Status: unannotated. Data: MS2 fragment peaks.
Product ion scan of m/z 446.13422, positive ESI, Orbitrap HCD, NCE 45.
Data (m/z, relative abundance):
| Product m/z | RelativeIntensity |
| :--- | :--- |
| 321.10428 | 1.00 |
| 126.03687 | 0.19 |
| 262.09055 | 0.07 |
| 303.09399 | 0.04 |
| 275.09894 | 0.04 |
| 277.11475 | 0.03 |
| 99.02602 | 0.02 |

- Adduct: [M]+
- Which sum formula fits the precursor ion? C26H25NO2PS+
- Which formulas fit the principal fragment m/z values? 321.10428 C20H18O2P+, 303.09399 C20H16OP+, 275.09894 C19H16P+, 126.03687 C6H8NS+
- Lost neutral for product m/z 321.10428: C6H7NS
- Anyone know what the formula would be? C26H25NO2PS+
- Identify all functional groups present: ester; benzene ring; thiazole
- Molecular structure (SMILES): c1ccc([P+](CC(=O)OCCc2scnc2C)(c2ccccc2)c2ccccc2)cc1
